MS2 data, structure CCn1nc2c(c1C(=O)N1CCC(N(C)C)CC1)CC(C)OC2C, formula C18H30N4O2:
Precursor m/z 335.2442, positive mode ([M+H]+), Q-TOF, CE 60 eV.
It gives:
135.056(100)|163.087(52)|77.039(6)|80.050(5)|67.018(2)|135.093(2)
Collision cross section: 185.5
